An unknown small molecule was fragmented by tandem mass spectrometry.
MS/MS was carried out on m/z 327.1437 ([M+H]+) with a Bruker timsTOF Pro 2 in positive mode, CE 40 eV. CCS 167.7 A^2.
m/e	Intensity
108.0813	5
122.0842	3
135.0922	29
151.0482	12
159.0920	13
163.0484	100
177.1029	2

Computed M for [M+H]+: 327.1437 - 1.0073 = 326.1364
47 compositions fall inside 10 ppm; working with C15H17F3N4O (+3.0 ppm; RDBE 8).
Fragment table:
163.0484 C6H6F3N2+, loss of C9H12N2O
159.0920 C10H11N2+, loss of C5H7F3N2O
151.0482 C5H6F3N2+, loss of C10H12N2O
135.0922 C8H11N2+, loss of C7H7F3N2O
108.0813 C7H10N+, loss of C8H8F3N3O
The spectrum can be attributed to N-[4-methyl-2-({[1-(2,2,2-trifluoroethyl)-1H-imidazol-2-yl]methyl}amino)phenyl]acetamide, C15H17F3N4O, CC(=O)Nc1ccc(C)cc1NCc1nccn1CC(F)(F)F.
